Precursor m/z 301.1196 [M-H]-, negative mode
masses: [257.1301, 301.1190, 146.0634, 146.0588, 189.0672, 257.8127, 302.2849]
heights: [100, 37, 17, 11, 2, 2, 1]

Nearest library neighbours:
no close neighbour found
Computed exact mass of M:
302.1267
Formulas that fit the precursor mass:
C16H18N2O4 (+0.7 ppm), C11H21F3N2O2S (-2.3 ppm), C15H21F2O2P (+7.1 ppm), C9H23N2O7P (+8.6 ppm), C12H24ClFO5 (-9.1 ppm); 41 CHNOPSFCl formulas within 10 ppm
What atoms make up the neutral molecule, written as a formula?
C16H18N2O4
PRECURSOR_FORMULA:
C16H17N2O4-
Major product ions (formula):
257.1301 C15H17N2O2-, 146.0634 C9H8NO-
Which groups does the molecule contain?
carboxylic acid, amide, lactam, benzene ring, piperidine
Output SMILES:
O=C1CCc2cc(C(=O)N3CCCC(C(=O)O)C3)ccc2N1
MS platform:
Bruker timsTOF Pro 2
CE:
stepped 20/40/60 eV
Collision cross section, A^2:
182.3
